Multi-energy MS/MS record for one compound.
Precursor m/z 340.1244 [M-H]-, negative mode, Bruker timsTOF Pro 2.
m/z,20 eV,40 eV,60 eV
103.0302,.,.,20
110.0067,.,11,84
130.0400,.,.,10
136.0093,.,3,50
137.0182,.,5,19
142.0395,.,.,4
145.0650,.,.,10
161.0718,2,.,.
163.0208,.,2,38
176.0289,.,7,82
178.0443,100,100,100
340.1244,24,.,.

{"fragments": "178.0443 C8H8N3S-, 176.0289 C8H6N3S-, 103.0302 C6H3N2-", "formula": "C17H19N5OS", "smiles": "CCC(NC(=O)c1sc2nc(C)nc(N)c2c1C)c1ccccn1", "name": "4-amino-2,5-dimethyl-N-[(1R)-1-(pyridin-2-yl)propyl]thieno[2,3-d]pyrimidine-6-carboxamide"}
